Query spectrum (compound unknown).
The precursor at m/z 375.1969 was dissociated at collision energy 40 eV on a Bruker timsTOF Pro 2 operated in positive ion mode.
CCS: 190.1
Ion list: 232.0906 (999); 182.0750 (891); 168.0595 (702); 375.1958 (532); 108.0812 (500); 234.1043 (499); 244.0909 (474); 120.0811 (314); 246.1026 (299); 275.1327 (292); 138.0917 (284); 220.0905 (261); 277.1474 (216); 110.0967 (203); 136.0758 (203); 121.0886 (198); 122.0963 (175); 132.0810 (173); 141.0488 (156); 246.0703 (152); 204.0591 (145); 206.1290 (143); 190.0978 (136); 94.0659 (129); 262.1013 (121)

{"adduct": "[M+H]+", "formula": "C18H26N6OS", "smiles": "CCSc1cncc(N2CC3CN(C)CCC3(c3nc(CC)no3)C2)n1"}
